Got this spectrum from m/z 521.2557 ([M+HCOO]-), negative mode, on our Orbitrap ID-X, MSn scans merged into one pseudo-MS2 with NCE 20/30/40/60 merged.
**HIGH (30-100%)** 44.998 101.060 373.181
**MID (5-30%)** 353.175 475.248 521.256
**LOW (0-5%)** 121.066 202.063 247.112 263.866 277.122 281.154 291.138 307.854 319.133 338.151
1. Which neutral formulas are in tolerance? C27H37FO6 (+0.2 ppm), C25H39F3O3S (+0.6 ppm), C14H37ClN10O6 (-2.3 ppm), C19H40F3N4O2PS (+2.8 ppm), C25H42F2O2S2 (-4.1 ppm); 80 CHNOPSFCl formulas within 5 ppm
2. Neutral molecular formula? C27H37FO6
3. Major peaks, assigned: 353.175 C22H25O4-; 101.060 C5H9O2-; 44.998 CHO2-
4. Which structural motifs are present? ester; ketone; alcohol; steroid-type tetracycle
5. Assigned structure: C1(OC(=O)CCCC)(C(=O)CO)C(C)CC2C3CCC4=CC(=O)C=CC4(C)C3(F)C(O)CC21C
6. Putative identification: Betamethasone valerate
